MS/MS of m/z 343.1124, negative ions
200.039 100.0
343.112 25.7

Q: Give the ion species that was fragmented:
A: [M-H]-
Q: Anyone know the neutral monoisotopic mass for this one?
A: 344.1195
Q: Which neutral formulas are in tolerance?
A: C18H20N2O3S (+0.6 ppm), C10H19ClF6N4 (-1.6 ppm), C14H20N2O8 (-6.7 ppm); 79 CHNOPSFCl formulas within 10 ppm
Q: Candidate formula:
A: C18H20N2O3S
Q: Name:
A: N-[2-(1H-indol-3-yl)ethyl]-2-methoxy-5-methylbenzene-1-sulfonamide
Q: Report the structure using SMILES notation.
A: COc1ccc(C)cc1S(=O)(=O)NCCc1c[nH]c2ccccc12
Q: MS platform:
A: Bruker timsTOF Pro 2
Q: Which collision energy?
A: 20 eV
Q: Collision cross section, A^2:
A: 173.9
